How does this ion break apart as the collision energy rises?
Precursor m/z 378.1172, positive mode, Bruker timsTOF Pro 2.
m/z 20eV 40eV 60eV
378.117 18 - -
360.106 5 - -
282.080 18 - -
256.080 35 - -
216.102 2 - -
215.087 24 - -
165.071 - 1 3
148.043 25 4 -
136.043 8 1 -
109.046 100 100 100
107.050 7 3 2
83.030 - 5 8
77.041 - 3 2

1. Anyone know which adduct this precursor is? [M+H]+
2. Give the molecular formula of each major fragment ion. 282.080 C13H16NO4S+, 256.080 C12H15FNO2S+, 148.043 C5H10NO2S+, 109.046 C7H6F+
3. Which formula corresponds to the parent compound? C19H20FNO4S
4. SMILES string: O=C(COc1ccccc1)N(Cc1ccccc1F)C1CCS(=O)(=O)C1
